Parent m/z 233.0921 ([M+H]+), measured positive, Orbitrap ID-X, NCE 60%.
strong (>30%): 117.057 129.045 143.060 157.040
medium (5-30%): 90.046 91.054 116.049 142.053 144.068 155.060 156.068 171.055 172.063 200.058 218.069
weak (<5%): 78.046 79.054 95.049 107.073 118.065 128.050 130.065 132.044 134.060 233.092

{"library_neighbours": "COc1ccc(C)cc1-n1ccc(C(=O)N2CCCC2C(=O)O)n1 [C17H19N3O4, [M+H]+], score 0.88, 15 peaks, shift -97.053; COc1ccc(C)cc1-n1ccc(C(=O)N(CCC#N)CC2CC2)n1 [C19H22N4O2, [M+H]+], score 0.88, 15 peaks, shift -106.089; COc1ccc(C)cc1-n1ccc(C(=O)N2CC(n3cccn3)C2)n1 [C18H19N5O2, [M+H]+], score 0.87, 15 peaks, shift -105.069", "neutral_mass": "232.0848", "formula": "C12H12N2O3", "smiles": "COc1ccc(C)cc1-n1ccc(C(=O)O)n1"}
